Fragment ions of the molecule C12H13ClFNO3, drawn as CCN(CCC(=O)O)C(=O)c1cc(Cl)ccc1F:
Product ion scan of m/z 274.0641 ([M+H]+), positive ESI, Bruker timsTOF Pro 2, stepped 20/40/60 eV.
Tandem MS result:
- 156.987,1.00 C7H3ClFO+
- 128.991,0.33 C6H3ClF+
- 214.043,0.29 C10H10ClFNO+
- 108.984,0.09 C6H2Cl+
- 256.054,0.09 C12H12ClFNO2+
- 202.044,0.03 C9H10ClFNO+
